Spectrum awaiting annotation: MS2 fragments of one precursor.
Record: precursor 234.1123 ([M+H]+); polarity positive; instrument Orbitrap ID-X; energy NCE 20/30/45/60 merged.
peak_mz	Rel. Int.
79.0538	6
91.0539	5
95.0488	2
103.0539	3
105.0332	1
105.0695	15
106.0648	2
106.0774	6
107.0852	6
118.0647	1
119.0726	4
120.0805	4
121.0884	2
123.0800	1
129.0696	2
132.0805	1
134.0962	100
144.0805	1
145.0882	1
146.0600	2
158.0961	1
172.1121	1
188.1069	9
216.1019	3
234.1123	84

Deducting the [M+H]+ adduct from the precursor gives 234.1123 - 1.0073 = 233.1050 Da.
6 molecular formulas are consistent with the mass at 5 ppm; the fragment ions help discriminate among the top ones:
C11H17F2NS +0.2 ppm, 83%
C13H15NO3 -0.7 ppm, 97%
C8H16ClN5O +2.9 ppm, 14%
C6H15N7OS -3.7 ppm, 6%
C7H16N5O2P +3.7 ppm, 92%
Looks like C13H15NO3 is the answer: fragments fit, -0.7 ppm, RDBE 7.
Proposed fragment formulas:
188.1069 C12H14NO+, loss of formic acid (or H2O + CO) (CH2O2)
134.0962 C9H12N+, loss of C4H4O3
120.0805 C8H10N+, loss of C5H6O3
107.0852 C8H11+, loss of C5H5NO3
106.0774 C8H10+, loss of C5H6NO3
105.0695 C8H9+, loss of C5H7NO3
91.0539 C7H7+, loss of C6H9NO3
Pieces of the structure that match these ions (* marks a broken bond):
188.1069 *C1CC(=O)N(c2ccc(C)c(C)c2)C1
134.0962 *CN(*)c1ccc(C)c(C)c1
120.0805 *N(*)c1ccc(C)c(C)c1
107.0852 *c1ccc(C)c(C)c1
All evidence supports C13H15NO3 with the connectivity Cc1ccc(N2CC(C(=O)O)CC2=O)cc1C.
